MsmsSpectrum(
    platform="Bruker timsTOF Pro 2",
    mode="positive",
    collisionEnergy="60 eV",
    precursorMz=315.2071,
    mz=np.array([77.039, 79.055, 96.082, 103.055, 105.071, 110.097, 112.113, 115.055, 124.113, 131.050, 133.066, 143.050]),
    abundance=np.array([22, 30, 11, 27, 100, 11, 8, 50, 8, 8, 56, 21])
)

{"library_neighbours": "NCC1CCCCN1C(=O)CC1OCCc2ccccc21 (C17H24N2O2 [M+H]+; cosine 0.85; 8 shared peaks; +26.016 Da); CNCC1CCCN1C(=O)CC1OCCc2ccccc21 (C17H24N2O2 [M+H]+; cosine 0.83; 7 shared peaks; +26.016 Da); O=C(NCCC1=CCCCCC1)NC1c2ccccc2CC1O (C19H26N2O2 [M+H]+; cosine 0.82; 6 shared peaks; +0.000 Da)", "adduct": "[M+H]+", "formula": "C19H26N2O2", "precursor_ion": "C19H27N2O2+", "fragments": "143.050 C10H7O+, 133.066 C9H9O+, 115.055 C9H7+, 110.097 C7H12N+, 105.071 C8H9+, 103.055 C8H7+, 79.055 C6H7+, 77.039 C6H5+", "smiles": "CN1CCC2(CC1)CCN(C(=O)C1CC1c1cccc(O)c1)C2"}
